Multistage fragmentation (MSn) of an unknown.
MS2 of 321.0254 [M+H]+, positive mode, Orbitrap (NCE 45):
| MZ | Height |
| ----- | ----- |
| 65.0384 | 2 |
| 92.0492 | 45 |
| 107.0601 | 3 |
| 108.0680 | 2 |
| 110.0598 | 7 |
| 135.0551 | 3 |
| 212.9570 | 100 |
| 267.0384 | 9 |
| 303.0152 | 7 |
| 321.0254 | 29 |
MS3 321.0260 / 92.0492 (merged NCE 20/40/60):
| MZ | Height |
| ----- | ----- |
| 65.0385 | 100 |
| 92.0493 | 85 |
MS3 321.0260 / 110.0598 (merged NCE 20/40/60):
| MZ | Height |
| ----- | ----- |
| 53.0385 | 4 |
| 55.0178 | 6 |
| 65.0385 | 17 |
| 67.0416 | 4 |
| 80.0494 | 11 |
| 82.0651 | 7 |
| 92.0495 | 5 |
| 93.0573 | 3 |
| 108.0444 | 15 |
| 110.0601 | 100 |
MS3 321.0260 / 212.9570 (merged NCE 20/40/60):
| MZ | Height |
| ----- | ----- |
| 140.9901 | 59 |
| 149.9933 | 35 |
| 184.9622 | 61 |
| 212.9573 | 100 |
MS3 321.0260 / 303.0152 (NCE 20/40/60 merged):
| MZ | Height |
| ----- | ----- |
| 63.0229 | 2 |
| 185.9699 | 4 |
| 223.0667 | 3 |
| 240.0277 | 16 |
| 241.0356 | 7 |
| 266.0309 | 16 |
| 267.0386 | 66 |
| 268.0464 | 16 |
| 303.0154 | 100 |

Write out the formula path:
C15H11ClFN2OS+, minus C9H5ClFNOS gives C6H6N+
C15H11ClFN2OS+, minus C6H8N2 gives C9H3ClFOS+
C15H11ClFN2OS+, minus H2O gives C15H9ClFN2S+
Elemental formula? C15H10ClFN2OS
Can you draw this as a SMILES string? O=C(NCc1cccnc1)c1sc2cc(F)ccc2c1Cl
